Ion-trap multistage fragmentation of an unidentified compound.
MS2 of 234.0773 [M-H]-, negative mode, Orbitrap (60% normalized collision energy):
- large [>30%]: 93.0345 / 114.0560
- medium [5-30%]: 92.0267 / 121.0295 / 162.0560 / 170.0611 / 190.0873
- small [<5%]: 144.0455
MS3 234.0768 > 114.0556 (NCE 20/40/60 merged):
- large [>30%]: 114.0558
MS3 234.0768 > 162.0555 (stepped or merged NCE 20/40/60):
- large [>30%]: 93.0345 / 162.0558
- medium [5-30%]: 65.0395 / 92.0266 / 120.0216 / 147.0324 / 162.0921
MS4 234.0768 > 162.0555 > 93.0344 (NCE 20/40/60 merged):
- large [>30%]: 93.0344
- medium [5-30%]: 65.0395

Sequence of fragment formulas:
C12H12NO4- -(C7H4O2)-> C5H8NO2-
C12H12NO4- -(C3H4O2)-> C9H8NO2- -(C3H3NO)-> C6H5O-
Q: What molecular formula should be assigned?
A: C12H13NO4
Q: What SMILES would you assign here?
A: O=C(O)C1CCCN1C(=O)c1ccccc1O
Q: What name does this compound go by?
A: 1-(2-hydroxybenzoyl)pyrrolidine-2-carboxylic acid
